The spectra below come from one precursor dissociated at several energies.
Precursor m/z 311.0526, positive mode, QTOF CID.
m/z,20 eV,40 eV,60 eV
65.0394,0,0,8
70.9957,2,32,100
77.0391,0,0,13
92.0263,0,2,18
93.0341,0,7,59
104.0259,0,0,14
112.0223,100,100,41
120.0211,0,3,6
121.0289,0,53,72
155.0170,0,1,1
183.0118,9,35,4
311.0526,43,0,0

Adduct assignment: [M+H]+. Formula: C13H14N2O3S2. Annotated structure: Cc1nc(CNC(=O)c2ccc(S(C)(=O)=O)cc2)cs1. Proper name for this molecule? 4-methanesulfonyl-N-[(2-methyl-1,3-thiazol-4-yl)methyl]benzamide.
